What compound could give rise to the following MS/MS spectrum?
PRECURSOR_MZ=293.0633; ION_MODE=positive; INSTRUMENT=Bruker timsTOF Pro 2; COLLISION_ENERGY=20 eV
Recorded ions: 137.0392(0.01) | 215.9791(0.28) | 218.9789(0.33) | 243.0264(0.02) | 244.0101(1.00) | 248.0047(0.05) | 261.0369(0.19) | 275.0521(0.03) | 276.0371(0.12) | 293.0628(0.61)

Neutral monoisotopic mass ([M+H]+): 293.0633 - 1.0073 = 292.0560 Da
With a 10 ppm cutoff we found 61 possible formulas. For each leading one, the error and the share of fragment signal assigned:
C9H14FN4O2PS +0.4 ppm, 100%
C8H10F2N6O2S +2.1 ppm, 100%
C10H16N2O4S2 +3.0 ppm, 99%
C6H12F3N4O4P +4.1 ppm, 100%
Result: C10H16N2O4S2 (+3.0 ppm, RDBE 4). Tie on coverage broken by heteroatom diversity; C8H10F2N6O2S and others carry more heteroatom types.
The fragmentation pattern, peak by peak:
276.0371 C10H14NO4S2+, loss of ammonia (H3N)
261.0369 C9H13N2O3S2+, loss of methanol (CH4O)
248.0047 C8H10NO4S2+, loss of C2H7N
244.0101 C9H10NO3S2+, loss of CH7NO
218.9789 C7H7O4S2+, loss of C3H10N2
215.9791 C7H6NO3S2+, loss of C3H11NO
Fragment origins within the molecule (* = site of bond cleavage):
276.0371 *CCCNS(=O)(=O)c1c(C)csc1C(=O)OC
261.0369 *C(=O)c1scc(C)c1S(=O)(=O)NCCCN
248.0047 *CNS(=O)(=O)c1c(C)csc1C(=O)OC
244.0101 *CCCNS(=O)(=O)c1c(C)csc1C(*)=O
Structure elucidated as COC(=O)c1scc(C)c1S(=O)(=O)NCCCN; its formula is C10H16N2O4S2.
